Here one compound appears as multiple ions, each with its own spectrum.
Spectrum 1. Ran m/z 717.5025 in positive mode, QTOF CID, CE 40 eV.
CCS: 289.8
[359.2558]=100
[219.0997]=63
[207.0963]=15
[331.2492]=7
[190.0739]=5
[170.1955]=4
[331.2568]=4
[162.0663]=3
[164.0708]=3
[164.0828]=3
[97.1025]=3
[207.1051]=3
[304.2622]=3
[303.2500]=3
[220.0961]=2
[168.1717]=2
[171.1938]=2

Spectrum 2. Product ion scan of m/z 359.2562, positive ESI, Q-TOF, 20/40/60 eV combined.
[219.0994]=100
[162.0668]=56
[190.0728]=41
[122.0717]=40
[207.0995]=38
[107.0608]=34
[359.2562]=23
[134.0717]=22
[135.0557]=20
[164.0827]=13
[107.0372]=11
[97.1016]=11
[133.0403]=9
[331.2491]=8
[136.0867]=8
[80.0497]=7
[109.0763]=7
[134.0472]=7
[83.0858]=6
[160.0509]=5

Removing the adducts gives 358.2476 from 717.5025 as [2M+H]+; 358.2489 from 359.2562 as [M+H]+.
1. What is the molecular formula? C19H30N6O
2. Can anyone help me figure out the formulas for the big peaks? from the [2M+H]+ precursor, 359.2558 C19H31N6O+; 219.0997 C9H11N6O+; 190.0739 C8H8N5O+; 164.0828 C8H10N3O+; 162.0663 C8H8N3O+
3. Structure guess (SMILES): Cc1c(C(=O)N2CCC(CC(C)(C)C)C2(C)C)nnn1-c1cnn(C)c1
